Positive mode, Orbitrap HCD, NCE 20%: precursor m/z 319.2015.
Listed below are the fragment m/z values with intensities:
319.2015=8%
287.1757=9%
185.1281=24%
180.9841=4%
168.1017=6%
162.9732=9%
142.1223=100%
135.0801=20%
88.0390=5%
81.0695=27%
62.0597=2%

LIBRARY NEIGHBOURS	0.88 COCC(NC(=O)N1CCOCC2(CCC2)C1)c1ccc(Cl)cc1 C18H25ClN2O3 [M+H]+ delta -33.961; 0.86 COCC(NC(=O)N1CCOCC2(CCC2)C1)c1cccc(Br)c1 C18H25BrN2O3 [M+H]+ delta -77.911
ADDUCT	[M+H]+
CANDIDATE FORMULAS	C16H28F2N2S (+0.3 ppm), C18H26N2O3 (-0.4 ppm), C13H27ClN6O (+2.3 ppm); 9 CHNOPSFCl formulas within 5 ppm
FORMULA	C18H26N2O3
RDBE	7
SMILES	COCC(NC(=O)N1CCOCC2(CCC2)C1)c1ccccc1
